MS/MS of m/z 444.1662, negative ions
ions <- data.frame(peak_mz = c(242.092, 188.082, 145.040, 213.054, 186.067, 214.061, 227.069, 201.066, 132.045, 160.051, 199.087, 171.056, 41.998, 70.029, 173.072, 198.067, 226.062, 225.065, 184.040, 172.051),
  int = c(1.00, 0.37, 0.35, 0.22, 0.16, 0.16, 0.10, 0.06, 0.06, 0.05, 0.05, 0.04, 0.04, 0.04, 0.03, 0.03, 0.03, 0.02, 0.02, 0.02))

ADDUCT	[M-H]-
FORMULA	C24H23N5O4
FRAGMENTS	242.092 C13H12N3O2-, 227.069 C12H9N3O2-, 214.061 C11H8N3O2-, 213.054 C11H7N3O2-, 201.066 C11H9N2O2-, 188.082 C10H10N3O-, 186.067 C10H8N3O-, 145.040 C8H5N2O-
NP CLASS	Alkaloids; Anthranilic acid alkaloids
SMILES	OC1(CC2C(=O)NC(C)c3nc4ccccc4c(=O)n32)c2ccccc2N2C(=O)C(C)NC21
NAME	Fumiquinazoline a
INSTRUMENT	Orbitrap ID-X
COLLISION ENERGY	NCE 45%
